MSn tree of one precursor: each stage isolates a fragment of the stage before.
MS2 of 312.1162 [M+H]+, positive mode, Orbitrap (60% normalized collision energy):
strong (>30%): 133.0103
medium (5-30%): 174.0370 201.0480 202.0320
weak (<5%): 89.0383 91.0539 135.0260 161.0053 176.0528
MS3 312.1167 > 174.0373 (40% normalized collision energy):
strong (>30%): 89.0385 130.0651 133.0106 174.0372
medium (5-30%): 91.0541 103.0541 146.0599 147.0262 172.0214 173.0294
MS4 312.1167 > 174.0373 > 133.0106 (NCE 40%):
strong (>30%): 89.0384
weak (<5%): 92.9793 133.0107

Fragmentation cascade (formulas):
C17H18N3OS+ -(C7H10N2O)-> C10H8NS+ -(C2H3N)-> C8H5S+
formula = C17H17N3OS
smiles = c1ccc(-c2nc(C)sc2C(=O)NCCn2cccc2)cc1
